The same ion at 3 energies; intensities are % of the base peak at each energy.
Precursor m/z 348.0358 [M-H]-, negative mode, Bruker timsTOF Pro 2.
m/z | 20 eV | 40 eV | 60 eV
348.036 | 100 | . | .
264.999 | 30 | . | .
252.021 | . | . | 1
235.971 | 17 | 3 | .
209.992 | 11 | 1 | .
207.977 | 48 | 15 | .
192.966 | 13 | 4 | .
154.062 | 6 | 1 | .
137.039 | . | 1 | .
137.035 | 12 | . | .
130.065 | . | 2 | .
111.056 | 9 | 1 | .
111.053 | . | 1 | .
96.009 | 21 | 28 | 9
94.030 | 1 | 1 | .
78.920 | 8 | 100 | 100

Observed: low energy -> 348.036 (C15H15BrN3O2-) base peak; high energy -> 78.920 (Br-) base peak.
{"fragments": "264.999 C11H10BrN2O-; 235.971 C10H7BrNO-; 209.992 C9H9BrN-; 207.977 C9H7BrN-; 192.966 C9H6Br-; 137.035 C6H5N2O2-; 78.920 Br-", "formula": "C15H16BrN3O2", "smiles": "Cc1cc(CNC(=O)NC2CCc3c(Br)cccc32)on1"}
